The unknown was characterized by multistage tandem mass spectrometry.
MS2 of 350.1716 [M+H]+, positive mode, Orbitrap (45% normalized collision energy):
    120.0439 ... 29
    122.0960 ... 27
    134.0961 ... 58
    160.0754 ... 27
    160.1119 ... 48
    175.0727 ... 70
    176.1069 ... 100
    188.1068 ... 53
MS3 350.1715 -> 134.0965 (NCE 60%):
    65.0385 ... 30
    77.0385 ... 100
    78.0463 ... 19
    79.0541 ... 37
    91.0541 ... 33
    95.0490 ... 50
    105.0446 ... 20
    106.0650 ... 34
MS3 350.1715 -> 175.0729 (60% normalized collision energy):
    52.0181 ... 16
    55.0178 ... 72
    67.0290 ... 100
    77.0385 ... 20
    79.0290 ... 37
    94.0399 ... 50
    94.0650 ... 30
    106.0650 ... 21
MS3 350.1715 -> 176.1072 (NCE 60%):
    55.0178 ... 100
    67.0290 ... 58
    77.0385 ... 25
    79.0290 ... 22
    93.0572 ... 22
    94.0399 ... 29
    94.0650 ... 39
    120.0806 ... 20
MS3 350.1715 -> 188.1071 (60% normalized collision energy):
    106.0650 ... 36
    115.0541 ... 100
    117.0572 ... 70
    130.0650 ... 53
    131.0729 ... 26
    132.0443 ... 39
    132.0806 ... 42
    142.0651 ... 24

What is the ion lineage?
C18H20N7O+ -(C9H8N6O)-> C9H12N+
C18H20N7O+ -(C11H13NO)-> C7H7N6+
C18H20N7O+ -(C7H6N6)-> C11H14NO+
C18H20N7O+ -(C6H6N6)-> C12H14NO+
- Elemental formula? C18H19N7O
- Can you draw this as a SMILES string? CCN(C(=O)C1CN(c2cc(-n3cncn3)ncn2)C1)c1ccccc1
